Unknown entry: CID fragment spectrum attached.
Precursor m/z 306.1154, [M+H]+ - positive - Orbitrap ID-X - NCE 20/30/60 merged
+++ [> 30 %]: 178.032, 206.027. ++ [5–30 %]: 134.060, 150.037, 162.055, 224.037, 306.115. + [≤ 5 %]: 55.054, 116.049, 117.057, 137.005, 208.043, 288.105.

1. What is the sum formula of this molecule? C16H19NO3S
2. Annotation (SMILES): Cn1c(=O)c([S+]([O-])C2CCCCC2)c(O)c2ccccc21
